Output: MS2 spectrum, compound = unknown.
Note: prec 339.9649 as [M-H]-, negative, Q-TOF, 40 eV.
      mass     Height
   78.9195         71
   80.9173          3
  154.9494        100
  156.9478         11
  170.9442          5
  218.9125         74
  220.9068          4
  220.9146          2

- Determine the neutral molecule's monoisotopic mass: 340.9721
- Which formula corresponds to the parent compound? C13H12BrNO3S
- Any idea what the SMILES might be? Cc1ccc(NS(=O)(=O)c2ccc(Br)cc2)c(O)c1
- Name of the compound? 4-bromo-N-(2-hydroxy-4-methylphenyl)benzene-1-sulfonamide
